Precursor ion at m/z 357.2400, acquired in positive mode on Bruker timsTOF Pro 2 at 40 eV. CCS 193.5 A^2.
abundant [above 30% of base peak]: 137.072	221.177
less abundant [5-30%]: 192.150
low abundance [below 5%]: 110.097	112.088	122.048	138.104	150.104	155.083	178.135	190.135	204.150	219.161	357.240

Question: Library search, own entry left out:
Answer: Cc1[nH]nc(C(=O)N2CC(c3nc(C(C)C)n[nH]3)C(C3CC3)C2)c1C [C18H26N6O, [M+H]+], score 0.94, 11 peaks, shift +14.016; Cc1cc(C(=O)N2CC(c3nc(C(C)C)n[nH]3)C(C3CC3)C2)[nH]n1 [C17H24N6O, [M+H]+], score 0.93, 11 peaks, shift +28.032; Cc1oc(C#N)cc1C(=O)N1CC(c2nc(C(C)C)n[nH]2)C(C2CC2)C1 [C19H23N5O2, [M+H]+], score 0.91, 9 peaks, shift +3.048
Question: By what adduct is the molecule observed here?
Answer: [M+H]+
Question: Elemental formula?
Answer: C19H28N6O
Question: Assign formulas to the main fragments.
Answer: 221.177 C12H21N4+, 204.150 C12H18N3+, 192.150 C11H18N3+, 137.072 C7H9N2O+, 112.088 C5H10N3+
Question: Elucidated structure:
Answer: CC(C)c1n[nH]c(C2CN(C(=O)c3cc(C(C)C)[nH]n3)CC2C2CC2)n1
